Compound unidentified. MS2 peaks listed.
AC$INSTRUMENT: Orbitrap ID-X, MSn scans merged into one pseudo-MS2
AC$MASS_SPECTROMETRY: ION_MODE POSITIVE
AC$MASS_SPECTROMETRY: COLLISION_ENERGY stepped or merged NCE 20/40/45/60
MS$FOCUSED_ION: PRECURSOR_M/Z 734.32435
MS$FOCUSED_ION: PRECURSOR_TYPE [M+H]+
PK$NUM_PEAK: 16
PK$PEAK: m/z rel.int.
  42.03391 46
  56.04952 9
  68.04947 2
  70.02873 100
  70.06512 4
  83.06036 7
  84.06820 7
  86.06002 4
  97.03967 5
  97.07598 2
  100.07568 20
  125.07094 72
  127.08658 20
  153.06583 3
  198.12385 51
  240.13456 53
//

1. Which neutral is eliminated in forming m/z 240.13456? C29H32Cl2N2O
2. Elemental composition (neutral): C40H49Cl2N5O4
3. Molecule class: Stilbenes
4. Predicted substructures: amide; tertiary amine; urea; benzene ring; piperazine; morpholine; aryl chloride
5. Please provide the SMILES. CCOc1cc(C(C)(C)C)ccc1C1=NC(C)(c2ccc(Cl)cc2)C(C)(c2ccc(Cl)cc2)N1C(=O)N1CCN(CC(=O)N2CCOCC2)CC1
